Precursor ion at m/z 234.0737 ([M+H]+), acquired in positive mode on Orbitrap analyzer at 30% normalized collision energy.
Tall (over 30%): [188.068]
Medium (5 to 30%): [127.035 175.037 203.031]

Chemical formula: C10H10F3NO2
Deduced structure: CNC(C(=O)O)c1ccc(C(F)(F)F)cc1
